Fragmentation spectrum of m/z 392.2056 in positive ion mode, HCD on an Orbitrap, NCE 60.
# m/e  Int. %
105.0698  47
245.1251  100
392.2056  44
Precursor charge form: [M+Na]+. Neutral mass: 369.2165. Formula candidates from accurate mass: C20H27N5O2 (-0.3 ppm), C16H32FNO7 (+0.3 ppm), C20H35NOS2 (+1.0 ppm), C14H33Cl2N7 (-2.9 ppm), C18H32N3O3P (-4.7 ppm); 16 CHNOPSFCl formulas within 5 ppm. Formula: C20H27N5O2. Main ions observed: 105.0698 C8H9+. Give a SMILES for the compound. CCC(C(=O)Nc1ncn(CC(=O)N2CCCCCC2)n1)c1ccccc1.
